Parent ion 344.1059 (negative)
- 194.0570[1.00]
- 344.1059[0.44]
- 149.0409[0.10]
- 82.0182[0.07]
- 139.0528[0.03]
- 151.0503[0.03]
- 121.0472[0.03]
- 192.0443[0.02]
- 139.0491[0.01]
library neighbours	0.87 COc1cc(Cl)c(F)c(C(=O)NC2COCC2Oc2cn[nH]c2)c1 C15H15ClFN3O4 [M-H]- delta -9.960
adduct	[M-H]-
formula	C17H16FN3O4
precursor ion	C17H15FN3O4-
fragments	194.0570 C8H8N3O3-; 151.0503 C7H7N2O2-; 149.0409 C9H6FO-
smiles	Cc1c(C(=O)NC2COCC2Oc2cn[nH]c2)oc2ccc(F)cc12
instrument	Bruker timsTOF Pro 2
collision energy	20 eV
ccs	179.7
